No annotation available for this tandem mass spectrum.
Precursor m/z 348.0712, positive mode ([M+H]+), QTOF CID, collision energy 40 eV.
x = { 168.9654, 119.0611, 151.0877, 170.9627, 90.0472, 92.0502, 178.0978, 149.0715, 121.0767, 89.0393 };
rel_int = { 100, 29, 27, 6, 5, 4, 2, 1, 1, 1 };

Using [M+H]+, the arithmetic 348.0712 - 1.0073 gives 347.0639 Da for M.
The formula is C16H18BrN3O (+1.7 ppm, RDBE 9).
Breaking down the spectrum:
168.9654 C7H6Br+, loss of C9H13N3O
151.0877 C8H11N2O+, loss of C8H8BrN
119.0611 C7H7N2+, loss of C9H12BrNO
90.0472 C7H6+, loss of C9H13BrN3O
Each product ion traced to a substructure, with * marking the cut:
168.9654 *Cc1ccccc1Br
90.0472 *Cc1ccccc1*
Answer: C16H18BrN3O, COCc1ncc2c(n1)CCN(Cc1ccccc1Br)C2
